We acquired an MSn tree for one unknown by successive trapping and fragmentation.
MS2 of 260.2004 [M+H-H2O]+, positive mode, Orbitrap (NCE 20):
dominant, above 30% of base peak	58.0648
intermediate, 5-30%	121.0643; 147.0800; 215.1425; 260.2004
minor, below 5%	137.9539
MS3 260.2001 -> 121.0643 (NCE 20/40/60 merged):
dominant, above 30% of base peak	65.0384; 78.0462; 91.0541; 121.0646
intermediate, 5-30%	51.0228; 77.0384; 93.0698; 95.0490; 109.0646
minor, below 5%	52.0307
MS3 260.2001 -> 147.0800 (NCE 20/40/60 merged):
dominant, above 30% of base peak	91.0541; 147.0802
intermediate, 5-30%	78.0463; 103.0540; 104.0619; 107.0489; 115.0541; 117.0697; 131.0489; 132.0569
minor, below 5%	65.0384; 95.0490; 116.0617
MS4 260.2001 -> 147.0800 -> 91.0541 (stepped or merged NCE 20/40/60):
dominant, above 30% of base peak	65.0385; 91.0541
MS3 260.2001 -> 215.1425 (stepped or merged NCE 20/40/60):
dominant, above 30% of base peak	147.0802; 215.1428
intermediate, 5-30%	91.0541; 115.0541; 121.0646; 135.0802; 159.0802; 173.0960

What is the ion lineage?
C17H26NO+ -(C9H17N)-> C8H9O+
C17H26NO+ -(C7H15N)-> C10H11O+ -(C3H4O)-> C7H7+
C17H26NO+ -(C2H7N)-> C15H19O+
FORMULA	C17H27NO2
SMILES	COc1ccc(C(CN(C)C)C2(O)CCCCC2)cc1
NAME	venlafaxine
